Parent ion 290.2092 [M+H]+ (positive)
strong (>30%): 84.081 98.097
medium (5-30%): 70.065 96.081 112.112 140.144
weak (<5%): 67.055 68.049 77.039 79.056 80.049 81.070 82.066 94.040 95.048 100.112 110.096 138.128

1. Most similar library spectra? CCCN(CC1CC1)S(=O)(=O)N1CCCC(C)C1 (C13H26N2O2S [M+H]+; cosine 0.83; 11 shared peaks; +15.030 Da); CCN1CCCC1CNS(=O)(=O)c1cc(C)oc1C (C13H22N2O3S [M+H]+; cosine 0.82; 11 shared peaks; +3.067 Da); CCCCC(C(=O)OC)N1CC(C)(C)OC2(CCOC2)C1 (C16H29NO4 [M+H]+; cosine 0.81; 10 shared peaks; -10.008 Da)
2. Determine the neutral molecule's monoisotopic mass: 289.2015
3. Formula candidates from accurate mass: C16H26F3N (+0.7 ppm), C14H23N7 (+1.5 ppm), C13H28ClN5 (-4.8 ppm), C13H27N3O4 (+6.1 ppm), C18H27NO2 (-7.8 ppm); 6 CHNOPSFCl formulas within 10 ppm
4. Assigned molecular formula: C14H23N7
5. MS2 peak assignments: 140.144 C9H18N+; 98.097 C6H12N+; 84.081 C5H10N+
6. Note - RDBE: 7
7. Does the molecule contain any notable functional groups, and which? tertiary amine, piperidine
8. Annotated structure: CCCCN1CCCCC1CNc1ccc2nnnn2n1
9. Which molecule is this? N-[(1-butylpiperidin-2-yl)methyl]-[1,2,3,4]tetrazolo[1,5-b]pyridazin-6-amine
10. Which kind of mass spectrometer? Bruker timsTOF Pro 2
11. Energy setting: 60 eV
12. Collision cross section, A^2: 166.8
